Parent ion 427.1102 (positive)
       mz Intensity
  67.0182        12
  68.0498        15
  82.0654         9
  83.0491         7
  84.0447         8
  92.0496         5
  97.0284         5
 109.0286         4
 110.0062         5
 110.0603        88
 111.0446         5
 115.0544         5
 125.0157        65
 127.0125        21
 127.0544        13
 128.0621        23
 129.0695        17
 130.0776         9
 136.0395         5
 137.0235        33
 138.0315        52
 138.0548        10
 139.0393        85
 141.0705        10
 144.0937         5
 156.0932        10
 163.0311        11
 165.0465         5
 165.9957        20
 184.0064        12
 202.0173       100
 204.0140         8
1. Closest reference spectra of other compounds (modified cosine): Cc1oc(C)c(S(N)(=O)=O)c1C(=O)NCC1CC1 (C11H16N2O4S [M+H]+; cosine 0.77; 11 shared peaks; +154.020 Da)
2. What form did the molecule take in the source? [M+H]+
3. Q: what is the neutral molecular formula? C19H23ClN2O5S
4. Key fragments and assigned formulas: 202.0173 C7H8NO4S+, 184.0064 C7H6NO3S+, 165.9957 C7H4NO2S+, 129.0695 C10H9+, 128.0621 C10H8+, 127.0544 C10H7+, 125.0157 C7H6Cl+, 110.0603 C6H8NO+
5. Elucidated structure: N(CC1(c2cccc(Cl)c2)CCOCC1)C(=O)c1c(C)oc(C)c1S(N)(=O)=O
6. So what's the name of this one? N-{[4-(3-chlorophenyl)oxan-4-yl]methyl}-2,5-dimethyl-4-sulfamoylfuran-3-carboxamide
7. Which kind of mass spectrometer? Bruker timsTOF Pro 2
8. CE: 60 eV
9. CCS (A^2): 194.9
